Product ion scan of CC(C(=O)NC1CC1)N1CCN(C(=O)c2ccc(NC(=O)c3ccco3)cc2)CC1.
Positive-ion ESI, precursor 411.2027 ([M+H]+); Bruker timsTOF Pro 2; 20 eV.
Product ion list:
{113.1077, 31.1} C6H13N2+|{180.1498, 2.6} C10H18N3+|{198.1610, 2.3} C10H20N3O+|{214.0507, 99.8} C12H8NO3+|{326.1502, 47.3} C18H20N3O3+|{411.2031, 100.0} C22H27N4O4+
